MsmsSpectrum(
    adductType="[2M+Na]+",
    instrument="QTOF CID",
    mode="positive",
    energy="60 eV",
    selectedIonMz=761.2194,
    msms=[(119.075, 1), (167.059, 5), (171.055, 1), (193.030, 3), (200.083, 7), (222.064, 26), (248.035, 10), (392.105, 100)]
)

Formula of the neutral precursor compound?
C19H19N3O3S
Main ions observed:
248.035 C10H11NNaO3S+, 222.064 C11H9N3NaO+, 167.059 C9H8N2Na+
Propose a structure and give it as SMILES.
Cc1ccc(C)c(S(=O)(=O)NCC(=O)Nc2cccc3cccnc23)c1
